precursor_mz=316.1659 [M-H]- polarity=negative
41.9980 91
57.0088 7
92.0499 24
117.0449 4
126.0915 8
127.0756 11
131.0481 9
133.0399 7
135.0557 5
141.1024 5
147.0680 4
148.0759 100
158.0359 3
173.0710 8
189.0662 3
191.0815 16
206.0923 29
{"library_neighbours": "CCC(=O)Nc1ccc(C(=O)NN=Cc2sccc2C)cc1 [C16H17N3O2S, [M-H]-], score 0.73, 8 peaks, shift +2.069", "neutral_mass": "317.1739", "formula": "C17H23N3O3", "fragments": "206.0923 C10H12N3O2-, 148.0759 C9H10NO-, 41.9980 CNO-", "groups": "amide; benzene ring", "smiles": "CCC(=O)Nc1ccc(C(=O)NNC(=O)C2CCCCC2)cc1", "instrument": "Orbitrap ID-X", "collision_energy": "60% (normalized)"}
